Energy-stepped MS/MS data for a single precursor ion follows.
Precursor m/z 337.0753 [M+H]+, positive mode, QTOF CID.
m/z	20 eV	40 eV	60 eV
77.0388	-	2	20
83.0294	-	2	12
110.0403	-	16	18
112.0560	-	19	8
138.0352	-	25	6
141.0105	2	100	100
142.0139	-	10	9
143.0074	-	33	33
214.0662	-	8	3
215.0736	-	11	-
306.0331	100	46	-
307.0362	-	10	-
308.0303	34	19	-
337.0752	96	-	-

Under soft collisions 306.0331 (C15H10ClFNO3+) leads; under hard collisions 141.0105 (C7H6ClO+) leads.
Which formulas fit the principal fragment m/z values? 306.0331 C15H10ClFNO3+; 141.0105 C7H6ClO+; 138.0352 C7H5FNO+; 112.0560 C6H7FN+; 110.0403 C6H5FN+; 77.0388 C6H5+
Formula: C16H14ClFN2O3
SMILES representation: c1cc(O)cc(Cl)c1CC(=O)Nc1ccc(F)c(C(=O)NC)c1
